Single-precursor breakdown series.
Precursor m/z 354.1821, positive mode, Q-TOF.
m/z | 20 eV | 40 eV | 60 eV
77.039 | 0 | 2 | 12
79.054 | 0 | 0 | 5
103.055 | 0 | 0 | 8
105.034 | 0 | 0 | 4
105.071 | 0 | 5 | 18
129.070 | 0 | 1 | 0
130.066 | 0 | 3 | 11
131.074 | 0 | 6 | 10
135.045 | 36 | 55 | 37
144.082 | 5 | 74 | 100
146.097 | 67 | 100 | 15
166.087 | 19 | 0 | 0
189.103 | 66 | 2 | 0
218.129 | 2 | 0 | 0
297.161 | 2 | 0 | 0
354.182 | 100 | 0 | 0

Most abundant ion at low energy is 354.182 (C20H24N3O3+); at high energy it is 144.082 (C10H10N+).
ADDUCT	[M+H]+
FRAGMENTS	189.103 C11H13N2O+, 166.087 C9H12NO2+, 146.097 C10H12N+, 144.082 C10H10N+, 135.045 C8H7O2+, 131.074 C9H9N+, 130.066 C9H8N+, 105.071 C8H9+
FORMULA	C20H23N3O3
SMILES	CN1Cc2ccccc2C(NC(=O)N(C)Cc2ccc3c(c2)OCO3)C1
